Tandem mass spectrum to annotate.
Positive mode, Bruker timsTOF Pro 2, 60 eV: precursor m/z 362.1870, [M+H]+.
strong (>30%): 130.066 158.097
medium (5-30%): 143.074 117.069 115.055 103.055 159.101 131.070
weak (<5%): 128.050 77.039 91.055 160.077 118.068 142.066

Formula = C22H23N3O2
Smiles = CCn1cc(CC(=O)N2CCc3c(cccc3C(N)=O)C2)c2ccccc21
